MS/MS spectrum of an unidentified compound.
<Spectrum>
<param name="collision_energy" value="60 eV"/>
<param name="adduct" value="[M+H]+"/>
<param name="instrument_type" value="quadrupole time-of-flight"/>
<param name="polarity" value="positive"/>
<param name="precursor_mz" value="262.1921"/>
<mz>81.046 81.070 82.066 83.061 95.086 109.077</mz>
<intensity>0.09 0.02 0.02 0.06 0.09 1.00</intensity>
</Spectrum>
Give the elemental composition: C15H23N3O. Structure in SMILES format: C(C)(NC(=O)CC1CC2CCC1C2)c1nccn1C.
